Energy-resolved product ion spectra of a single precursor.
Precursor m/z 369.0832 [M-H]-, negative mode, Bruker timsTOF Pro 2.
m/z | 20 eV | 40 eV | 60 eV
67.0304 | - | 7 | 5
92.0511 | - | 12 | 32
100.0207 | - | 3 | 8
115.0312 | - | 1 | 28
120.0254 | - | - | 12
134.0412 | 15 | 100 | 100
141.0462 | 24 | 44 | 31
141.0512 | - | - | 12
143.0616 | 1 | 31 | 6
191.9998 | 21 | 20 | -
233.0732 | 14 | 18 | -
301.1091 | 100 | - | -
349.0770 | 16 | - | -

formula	C18H15FN4O2S
smiles	c1cncn1-c1ccccc1CNS(=O)(=O)Cc1ccc(C#N)cc1F
